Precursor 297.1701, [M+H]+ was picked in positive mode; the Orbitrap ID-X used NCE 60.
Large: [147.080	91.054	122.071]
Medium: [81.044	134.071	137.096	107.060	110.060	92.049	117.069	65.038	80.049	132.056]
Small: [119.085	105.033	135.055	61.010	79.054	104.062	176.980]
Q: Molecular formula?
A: C17H20N4O
Q: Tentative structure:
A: CC(C)c1ccc(C(=O)N2CCc3nc(N)ncc3C2)cc1
Q: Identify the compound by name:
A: 6-[4-(propan-2-yl)benzoyl]-5H,6H,7H,8H-pyrido[4,3-d]pyrimidin-2-amine
